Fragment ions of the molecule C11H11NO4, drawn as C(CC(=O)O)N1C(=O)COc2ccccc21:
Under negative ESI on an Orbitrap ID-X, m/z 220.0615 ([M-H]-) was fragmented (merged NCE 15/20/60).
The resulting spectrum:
strong (>30%): 120.046 148.040
medium (5-30%): 93.035 118.030 220.061
weak (<5%): 41.998
